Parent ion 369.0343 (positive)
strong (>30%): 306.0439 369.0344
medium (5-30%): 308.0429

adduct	[M+Na]+
neutral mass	346.0446
formula	C16H14N2O3S2
fragments	306.0439 C15H11N2NaO2S+
smiles	CS(=O)Cc1cccc(NC(=O)c2csc(-c3ccoc3)n2)c1
instrument	Bruker timsTOF Pro 2
collision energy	20/40/60 eV combined
ccs	186.8
